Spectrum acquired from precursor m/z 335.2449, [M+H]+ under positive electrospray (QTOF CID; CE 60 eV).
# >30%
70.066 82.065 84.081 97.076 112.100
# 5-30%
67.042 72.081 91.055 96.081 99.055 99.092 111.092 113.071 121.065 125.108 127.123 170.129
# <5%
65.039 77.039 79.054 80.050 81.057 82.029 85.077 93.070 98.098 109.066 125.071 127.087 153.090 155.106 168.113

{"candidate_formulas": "C18H30N4O2 (+2.2 ppm), C17H35ClN2O2 (-3.2 ppm), C15H34N4O2S (-7.9 ppm); 13 CHNOPSFCl formulas within 10 ppm", "formula": "C18H30N4O2", "groups": "tertiary amine; urea; benzene ring; piperazine", "smiles": "Cc1cccc(OCC(C)NC(=O)NCC2CN(C)CCN2C)c1"}
